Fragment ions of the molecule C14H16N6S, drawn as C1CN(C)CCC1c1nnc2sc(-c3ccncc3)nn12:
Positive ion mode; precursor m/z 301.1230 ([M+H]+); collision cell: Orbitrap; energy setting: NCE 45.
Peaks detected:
70.0649 (36), 94.0649 (51), 96.0806 (999), 97.0884 (35), 110.0963 (22), 123.0915 (136), 125.1072 (39), 154.0431 (60), 166.0434 (28), 270.0808 (194), 299.1074 (44), 301.1230 (285)
